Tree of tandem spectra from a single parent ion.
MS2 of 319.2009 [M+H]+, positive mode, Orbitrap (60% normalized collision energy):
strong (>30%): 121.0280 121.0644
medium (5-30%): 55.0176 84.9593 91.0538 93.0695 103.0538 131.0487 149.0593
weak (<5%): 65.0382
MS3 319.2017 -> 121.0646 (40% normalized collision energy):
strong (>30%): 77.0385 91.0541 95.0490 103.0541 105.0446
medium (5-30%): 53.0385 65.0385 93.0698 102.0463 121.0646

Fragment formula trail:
C18H27N2O3+ -(C10H18N2O2)-> C8H9O+
Neutral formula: C18H26N2O3
Can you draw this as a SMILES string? C1CC1C(O)CN1CCN(C(=O)c2ccccc2OCC)CC1
